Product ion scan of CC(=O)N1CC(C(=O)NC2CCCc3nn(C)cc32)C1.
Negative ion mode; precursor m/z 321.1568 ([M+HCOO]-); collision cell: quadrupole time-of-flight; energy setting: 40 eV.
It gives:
Strong (above 30% of base peak):
233.1409 [C12H17N4O-] / 204.1147 [C11H14N3O-]
Medium (5-30%):
98.0598 [C5H8NO-]
Weak (below 5%):
99.0556 [C4H7N2O-] / 148.0890 [C8H10N3-] / 160.0174 / 206.1290 [C11H16N3O-] / 163.0884 [C9H11N2O-] / 161.0596
Collision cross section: 181.2
